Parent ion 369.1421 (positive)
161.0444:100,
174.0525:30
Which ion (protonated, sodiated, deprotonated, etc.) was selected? [M+Na]+
What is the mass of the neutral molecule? 346.1529
Top-ranked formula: C18H22N2O5
Fragmentation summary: 174.0525 C8H9NNaO2+
Can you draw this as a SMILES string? COc1ccccc1OCCNC(=O)Cn1cc(OC)c(=O)cc1C
Which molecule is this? 2-(5-methoxy-2-methyl-4-oxopyridin-1(4H)-yl)-N-(2-(2-methoxyphenoxy)ethyl)acetamide
Instrument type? Orbitrap ID-X
Energy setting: NCE 60%
